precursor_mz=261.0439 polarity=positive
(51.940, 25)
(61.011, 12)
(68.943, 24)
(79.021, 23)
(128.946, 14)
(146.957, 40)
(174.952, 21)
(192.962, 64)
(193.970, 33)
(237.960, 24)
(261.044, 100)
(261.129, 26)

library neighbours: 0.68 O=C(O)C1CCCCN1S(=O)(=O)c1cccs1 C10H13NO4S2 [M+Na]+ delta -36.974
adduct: [M+Na]+
candidate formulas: C6H9ClF2N6 (+0.6 ppm), C11H8F2N2O2 (-3.0 ppm), C6H11FN4O3S (+4.6 ppm); 8 CHNOPSFCl formulas within 5 ppm
formula: C11H8F2N2O2
rdbe: 8
instrument: Orbitrap ID-X, MSn scans merged into one pseudo-MS2
collision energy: NCE 20/30/40/60 merged
